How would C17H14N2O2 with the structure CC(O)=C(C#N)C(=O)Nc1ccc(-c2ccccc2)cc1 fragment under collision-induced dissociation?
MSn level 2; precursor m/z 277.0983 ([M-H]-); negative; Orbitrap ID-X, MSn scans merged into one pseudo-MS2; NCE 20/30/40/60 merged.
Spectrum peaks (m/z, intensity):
40.0189 4 C2H2N-
65.9981 4 C3NO-
82.0294 100 C4H4NO-
92.0505 3 C6H6N-
141.0709 2
168.0818 36 C12H10N-
277.0973 23 C17H13N2O2-
